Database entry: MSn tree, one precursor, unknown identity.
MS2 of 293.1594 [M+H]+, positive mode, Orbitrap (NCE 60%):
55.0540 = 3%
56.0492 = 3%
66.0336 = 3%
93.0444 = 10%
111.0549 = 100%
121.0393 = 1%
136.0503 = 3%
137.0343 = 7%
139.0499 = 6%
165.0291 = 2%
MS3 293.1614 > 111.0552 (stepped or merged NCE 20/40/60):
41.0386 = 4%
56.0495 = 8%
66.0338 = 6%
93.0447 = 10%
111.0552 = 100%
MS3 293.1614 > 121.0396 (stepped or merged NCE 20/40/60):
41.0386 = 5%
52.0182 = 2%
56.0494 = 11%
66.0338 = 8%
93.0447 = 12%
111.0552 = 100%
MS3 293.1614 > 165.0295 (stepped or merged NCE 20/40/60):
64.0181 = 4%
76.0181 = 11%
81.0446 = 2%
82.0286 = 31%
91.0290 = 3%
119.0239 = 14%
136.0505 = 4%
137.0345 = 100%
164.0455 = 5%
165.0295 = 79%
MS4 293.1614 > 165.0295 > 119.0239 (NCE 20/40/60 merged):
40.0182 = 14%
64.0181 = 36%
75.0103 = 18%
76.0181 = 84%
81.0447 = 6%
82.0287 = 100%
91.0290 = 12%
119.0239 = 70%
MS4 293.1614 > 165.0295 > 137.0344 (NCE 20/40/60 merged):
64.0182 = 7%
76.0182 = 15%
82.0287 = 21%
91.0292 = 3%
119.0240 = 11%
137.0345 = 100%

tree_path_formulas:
C14H21N4O3+ -(C9H14N2O2)-> C5H7N2O+
C14H21N4O3+ -(C8H16N2O2)-> C6H5N2O+
{"formula": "C14H20N4O3", "smiles": "CC1(C)CC(NC(=O)Nc2ccc(C(N)=O)nc2)CCO1"}
